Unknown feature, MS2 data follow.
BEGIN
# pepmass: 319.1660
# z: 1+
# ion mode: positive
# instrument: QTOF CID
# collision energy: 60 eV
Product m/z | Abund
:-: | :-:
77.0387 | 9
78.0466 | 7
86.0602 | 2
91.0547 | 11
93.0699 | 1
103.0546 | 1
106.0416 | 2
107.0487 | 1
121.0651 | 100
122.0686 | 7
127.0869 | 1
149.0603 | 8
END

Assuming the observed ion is [M+H]+, M is 319.1660 - 1.0073 = 318.1587 Da.
Mass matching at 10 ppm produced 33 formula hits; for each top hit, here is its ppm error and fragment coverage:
C10H22N8O2S +0.3 ppm, 100%
C17H22N2O4 +2.4 ppm, 100%
C11H23N6O3P +5.7 ppm, 100%
Result: C17H22N2O4 (+2.4 ppm, RDBE 8). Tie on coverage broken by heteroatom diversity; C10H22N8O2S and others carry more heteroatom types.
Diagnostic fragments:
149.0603 C9H9O2+, loss of C8H14N2O2
121.0651 C8H9O+, loss of C9H14N2O3
91.0547 C7H7+, loss of C10H16N2O4; benzyl/tropylium
78.0466 C6H6+, loss of C11H17N2O4
77.0387 C6H5+, loss of C11H18N2O4; phenyl
Possible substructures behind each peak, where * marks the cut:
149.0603 *C1COc2cc(OC)ccc21
121.0651 *c1ccc2c(c1)OCC2*
Assigned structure C1CN(C)C(=O)C(C)N1C(=O)CC1COc2cc(OC)ccc21; molecular formula C17H22N2O4.
